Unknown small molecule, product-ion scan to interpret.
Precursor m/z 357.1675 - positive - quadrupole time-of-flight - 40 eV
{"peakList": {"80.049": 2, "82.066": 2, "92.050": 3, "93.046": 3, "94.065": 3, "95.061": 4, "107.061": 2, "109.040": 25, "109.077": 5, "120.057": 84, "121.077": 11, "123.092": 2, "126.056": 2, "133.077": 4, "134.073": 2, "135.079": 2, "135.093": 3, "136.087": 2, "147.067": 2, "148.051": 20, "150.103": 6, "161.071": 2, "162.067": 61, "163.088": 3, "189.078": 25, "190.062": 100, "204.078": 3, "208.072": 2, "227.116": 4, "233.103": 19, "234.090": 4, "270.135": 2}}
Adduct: [M+H]+
Formula: C17H20N6O3
Smiles: Cc1oc(-c2cnn(C)c2)nc1C(=O)N1CCOC(c2cnn(C)c2)C1
Name: 2-(1-methyl-1H-pyrazol-4-yl)-4-[5-methyl-2-(1-methyl-1H-pyrazol-4-yl)-1,3-oxazole-4-carbonyl]morpholine
